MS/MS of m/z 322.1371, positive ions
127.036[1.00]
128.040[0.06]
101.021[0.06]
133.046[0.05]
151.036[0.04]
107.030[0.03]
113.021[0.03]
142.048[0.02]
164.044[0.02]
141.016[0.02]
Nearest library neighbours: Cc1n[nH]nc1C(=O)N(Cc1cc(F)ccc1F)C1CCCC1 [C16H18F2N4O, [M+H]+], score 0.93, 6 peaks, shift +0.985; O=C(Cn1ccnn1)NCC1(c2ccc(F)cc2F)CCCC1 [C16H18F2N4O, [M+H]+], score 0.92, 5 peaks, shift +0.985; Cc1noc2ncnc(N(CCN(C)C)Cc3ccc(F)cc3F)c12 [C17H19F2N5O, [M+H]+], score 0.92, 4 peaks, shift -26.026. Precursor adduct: [M+H]+. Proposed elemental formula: C16H17F2N3O2. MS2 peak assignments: 151.036 C9H5F2+, 127.036 C7H5F2+, 113.021 C6H3F2+. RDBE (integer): 9. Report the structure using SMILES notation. C1(c2ccc(F)c(F)c2)OCCC1NCc1noc(C2CC2)n1. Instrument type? Bruker timsTOF Pro 2. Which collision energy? 60 eV. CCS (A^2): 178.4.
